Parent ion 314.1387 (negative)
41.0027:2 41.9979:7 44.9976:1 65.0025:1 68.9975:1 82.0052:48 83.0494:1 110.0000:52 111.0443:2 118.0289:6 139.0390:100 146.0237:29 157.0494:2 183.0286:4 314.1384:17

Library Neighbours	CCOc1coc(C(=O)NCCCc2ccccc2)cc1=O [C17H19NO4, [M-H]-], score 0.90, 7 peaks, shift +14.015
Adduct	[M-H]-
Formula	C18H21NO4
Precursor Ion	C18H20NO4-
Groups	amide; benzene ring
Name	N-(4-butylphenyl)-5-ethoxy-4-oxo-4H-pyran-2-carboxamide
Smiles	CCCCc1ccc(NC(=O)c2cc(=O)c(OCC)co2)cc1
Instrument	Orbitrap ID-X
Collision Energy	NCE 20/30/60 merged
